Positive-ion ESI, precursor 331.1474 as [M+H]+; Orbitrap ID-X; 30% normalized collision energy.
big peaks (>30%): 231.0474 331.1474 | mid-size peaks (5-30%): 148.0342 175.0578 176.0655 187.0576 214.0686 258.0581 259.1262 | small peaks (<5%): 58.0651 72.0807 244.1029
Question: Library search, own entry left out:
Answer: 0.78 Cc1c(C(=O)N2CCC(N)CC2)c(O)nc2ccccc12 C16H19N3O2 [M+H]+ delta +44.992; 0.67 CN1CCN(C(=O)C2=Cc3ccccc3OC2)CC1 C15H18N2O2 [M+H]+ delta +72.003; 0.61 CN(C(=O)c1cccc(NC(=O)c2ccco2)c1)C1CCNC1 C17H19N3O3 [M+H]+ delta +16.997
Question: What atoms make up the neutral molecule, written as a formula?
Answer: C18H22N2O2S
Question: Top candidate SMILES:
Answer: CCOC(=O)C(C#N)(CCN(C)C)c1csc2ccc(C)cc12
